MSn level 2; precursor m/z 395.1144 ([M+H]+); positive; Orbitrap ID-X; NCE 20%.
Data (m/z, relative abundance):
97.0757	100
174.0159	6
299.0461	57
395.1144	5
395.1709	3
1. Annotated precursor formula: C18H18F3N4OS+
2. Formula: C18H17F3N4OS
3. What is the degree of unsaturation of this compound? 11
4. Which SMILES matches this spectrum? Cc1cc(C)n(C(CNC(=O)c2ccc(C(F)(F)F)nc2)c2ccsc2)n1
